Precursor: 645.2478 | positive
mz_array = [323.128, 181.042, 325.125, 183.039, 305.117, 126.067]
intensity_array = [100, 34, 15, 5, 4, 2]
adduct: [2M+H]+
formula: C15H19ClN4O2
fragments: 305.117 C15H18ClN4O+, 181.042 C10H10ClO+
smiles: CC(C)c1ccc(C(=O)NCCCc2nc(=O)[nH][nH]2)cc1Cl
instrument: Bruker timsTOF Pro 2
collision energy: 40 eV
ccs: 249.2
